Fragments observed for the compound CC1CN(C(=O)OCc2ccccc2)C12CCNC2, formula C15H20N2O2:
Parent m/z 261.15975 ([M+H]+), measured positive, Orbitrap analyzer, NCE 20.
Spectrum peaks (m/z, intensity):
91.05399 100
96.08052 4
98.09620 14
108.08056 6
110.09621 33
200.14320 38
217.16988 19
261.15962 43
